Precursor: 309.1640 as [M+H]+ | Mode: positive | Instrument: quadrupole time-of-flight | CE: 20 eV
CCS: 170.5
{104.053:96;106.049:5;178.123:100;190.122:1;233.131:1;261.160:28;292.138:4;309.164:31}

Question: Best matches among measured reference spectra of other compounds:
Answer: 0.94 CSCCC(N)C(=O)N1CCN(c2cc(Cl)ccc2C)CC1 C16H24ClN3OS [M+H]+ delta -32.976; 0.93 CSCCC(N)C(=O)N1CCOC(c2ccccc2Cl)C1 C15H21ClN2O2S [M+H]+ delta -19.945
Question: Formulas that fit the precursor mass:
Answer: C11H19F3N6O (-1.7 ppm), C14H29O3PS (-2.5 ppm), C16H24N2O2S (+2.8 ppm), C15H29ClO2S (-3.1 ppm), C17H25O3P (+8.4 ppm); 26 CHNOPSFCl formulas within 10 ppm
Question: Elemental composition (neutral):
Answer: C16H24N2O2S
Question: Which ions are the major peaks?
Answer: 292.138 C16H22NO2S+; 261.160 C15H21N2O2+; 178.123 C11H16NO+; 104.053 C4H10NS+
Question: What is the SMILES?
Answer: CSCCC(N)C(=O)N1CCOC(Cc2ccccc2)C1
